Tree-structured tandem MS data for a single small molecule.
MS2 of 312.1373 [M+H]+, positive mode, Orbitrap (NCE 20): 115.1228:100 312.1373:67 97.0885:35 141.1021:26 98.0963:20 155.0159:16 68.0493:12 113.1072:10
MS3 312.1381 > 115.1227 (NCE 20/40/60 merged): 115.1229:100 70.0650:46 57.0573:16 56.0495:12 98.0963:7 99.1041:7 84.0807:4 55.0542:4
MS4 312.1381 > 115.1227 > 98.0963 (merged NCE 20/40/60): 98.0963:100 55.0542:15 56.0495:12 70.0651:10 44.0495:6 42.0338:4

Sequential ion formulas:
C14H22N3O3S+ -(C8H7NO3S)-> C6H15N2+ -(H3N)-> C6H12N+
MolecularFormula: C14H21N3O3S
Compound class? Benzenesulfonamides
Proposed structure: Cc1ccc(S(=O)(=O)NC(=O)NN2CCCCCC2)cc1
Identified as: tolazamide
